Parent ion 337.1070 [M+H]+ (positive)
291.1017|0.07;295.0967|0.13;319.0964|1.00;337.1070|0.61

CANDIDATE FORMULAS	C20H16O5 (-0.1 ppm), C12H24Cl2F2N2S (-2.4 ppm), C21H17FOS (+3.9 ppm), C9H19ClF2N4O5 (-4.4 ppm), C8H19F3N6OS2 (-4.9 ppm); 46 CHNOPSFCl formulas within 5 ppm
FORMULA	C20H16O5
FRAGMENTS	319.0964 C20H15O4+; 295.0967 C18H15O4+; 291.1017 C19H15O3+
NP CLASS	Polyketides; Polycyclic aromatic polyketides
NAME	8-O-methyltetrangomycin
SMILES	COc1cccc2c1C(=O)c1ccc3c(c1C2=O)C(=O)CC(C)(O)C3
INSTRUMENT	Orbitrap ID-X
COLLISION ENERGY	20% (normalized)
